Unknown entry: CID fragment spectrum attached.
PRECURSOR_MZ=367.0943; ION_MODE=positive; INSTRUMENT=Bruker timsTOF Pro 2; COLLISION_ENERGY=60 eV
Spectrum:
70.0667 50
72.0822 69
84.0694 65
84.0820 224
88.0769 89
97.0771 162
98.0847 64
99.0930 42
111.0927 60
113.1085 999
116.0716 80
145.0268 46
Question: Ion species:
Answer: [M+H]+
Question: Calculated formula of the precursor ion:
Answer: C14H18F3N2O4S+
Question: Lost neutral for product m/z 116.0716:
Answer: C9H8F3NO2S
Question: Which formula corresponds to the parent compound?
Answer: C14H17F3N2O4S
Question: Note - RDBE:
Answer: 6
Question: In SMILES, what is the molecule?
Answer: c1(C(F)(F)F)cccc(S(=O)(=O)N2CCN(C(C)C(=O)O)CC2)c1
